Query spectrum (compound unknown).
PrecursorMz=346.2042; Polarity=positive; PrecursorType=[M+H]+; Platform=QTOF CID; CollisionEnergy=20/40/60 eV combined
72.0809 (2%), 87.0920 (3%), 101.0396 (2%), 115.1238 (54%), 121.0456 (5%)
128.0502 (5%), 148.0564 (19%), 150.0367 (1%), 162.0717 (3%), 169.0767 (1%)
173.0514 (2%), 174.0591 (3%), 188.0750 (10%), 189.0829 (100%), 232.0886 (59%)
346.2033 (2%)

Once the [M+H]+ adduct is accounted for, M = 346.2042 - 1.0073 = 345.1969 Da.
27 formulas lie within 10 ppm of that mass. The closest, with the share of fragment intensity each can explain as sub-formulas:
C18H24FN5O +1.3 ppm, 100%
C17H31NO4S -1.3 ppm, 52%
C10H28FN7O3S +3.1 ppm, 82%
C21H23N5 +4.6 ppm, 47%
C13H27N7O2S +6.5 ppm, 95%
Formula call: C18H24FN5O | +1.3 ppm | RDBE 9
Taking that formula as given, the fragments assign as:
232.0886 C12H11FN3O+, loss of C6H14N2
189.0829 C11H10FN2+, loss of C7H15N3O
188.0750 C11H9FN2+, loss of C7H16N3O
115.1238 C6H15N2+, loss of C12H10FN3O
Product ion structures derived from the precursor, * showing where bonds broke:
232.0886 *C(=O)NC(c1ccc(F)cc1)c1nccn1C
189.0829 *C(c1ccc(F)cc1)c1nccn1C
188.0750 *C(c1ccc(F)cc1)c1nccn1C
115.1238 *N1CCCN(C)CC1
In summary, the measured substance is CN1CCCN(C(=O)NC(c2ccc(F)cc2)c2nccn2C)CC1, of composition C18H24FN5O.
